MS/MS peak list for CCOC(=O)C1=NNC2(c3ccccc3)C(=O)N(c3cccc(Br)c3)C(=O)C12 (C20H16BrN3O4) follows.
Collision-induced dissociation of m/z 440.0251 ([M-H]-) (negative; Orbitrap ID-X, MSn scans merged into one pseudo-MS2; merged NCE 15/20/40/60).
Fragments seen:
M/Z:
43.019 78.918 85.004 101.039 113.035 143.061 215.081 412.017
Int.:
0.13 0.20 0.10 0.08 1.00 0.09 0.08 0.25
ion:
[C2H3O-] [Br-] [C2HN2O2-] [C8H5-] [C4H5N2O2-] [C9H7N2-] [C12H11N2O2-] [C20H15BrNO4-]
